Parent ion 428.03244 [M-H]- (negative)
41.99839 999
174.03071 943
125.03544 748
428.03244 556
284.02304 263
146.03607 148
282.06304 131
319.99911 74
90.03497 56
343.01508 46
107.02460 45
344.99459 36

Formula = C19H13Cl2N5O3
Fragments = 284.02304 C14H7ClN3O2-, 174.03071 C8H4N3O2-, 41.99839 CNO-
Diagnostic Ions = 41.99839 = cyanate
Smiles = Cc1cc(=O)nc(-n2nc(-c3ccco3)cc2NC(=O)c2ccc(Cl)cc2Cl)[nH]1
Instrument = Orbitrap ID-X, MSn scans merged into one pseudo-MS2
Collision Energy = NCE 20/40/45/60 merged
